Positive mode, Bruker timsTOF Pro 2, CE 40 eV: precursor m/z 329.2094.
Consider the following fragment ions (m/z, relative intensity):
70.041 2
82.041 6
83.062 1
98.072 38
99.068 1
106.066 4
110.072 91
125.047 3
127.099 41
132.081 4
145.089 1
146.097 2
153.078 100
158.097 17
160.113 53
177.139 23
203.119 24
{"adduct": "[M+H]+", "precursor_ion": "C17H25N6O+", "fragments": "160.113 C11H14N+, 153.078 C6H9N4O+, 127.099 C5H11N4+, 110.072 C5H8N3+, 98.072 C4H8N3+", "formula": "C17H24N6O", "rdbe": "9", "groups": "aniline nitrogen; urea; benzene ring; pyrrolidine", "smiles": "CCn1cnnc1CNC(=O)NCC1CCN(c2ccccc2)C1", "name": "3-[(4-ethyl-4H-1,2,4-triazol-3-yl)methyl]-1-[(1-phenylpyrrolidin-3-yl)methyl]urea"}
